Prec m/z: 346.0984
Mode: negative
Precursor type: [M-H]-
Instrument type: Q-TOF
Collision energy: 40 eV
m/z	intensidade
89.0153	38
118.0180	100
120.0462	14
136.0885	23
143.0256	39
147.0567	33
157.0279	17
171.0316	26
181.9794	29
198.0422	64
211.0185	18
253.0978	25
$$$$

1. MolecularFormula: C15H17N5O3S
2. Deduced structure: c1c(S(=O)(=O)Nc2ccnn2CC2CC2)cnc2onc(CC)c12
